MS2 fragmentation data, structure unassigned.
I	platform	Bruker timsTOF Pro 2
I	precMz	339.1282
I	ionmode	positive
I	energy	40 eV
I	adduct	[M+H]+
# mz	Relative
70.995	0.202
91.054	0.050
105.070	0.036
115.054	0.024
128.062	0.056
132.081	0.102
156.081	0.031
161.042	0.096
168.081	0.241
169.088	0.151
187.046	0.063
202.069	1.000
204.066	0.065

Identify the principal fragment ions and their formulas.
202.069 C12H12NS+, 187.046 C11H9NS+, 91.054 C7H7+
Identify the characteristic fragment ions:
91.054 = benzyl/tropylium
Assigned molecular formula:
C18H18N4OS
Any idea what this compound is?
5-methyl-N-{[2-(2-phenylethyl)-1,3-thiazol-4-yl]methyl}pyrazine-2-carboxamide
Putative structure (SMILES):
Cc1cnc(C(=O)NCc2csc(CCc3ccccc3)n2)cn1
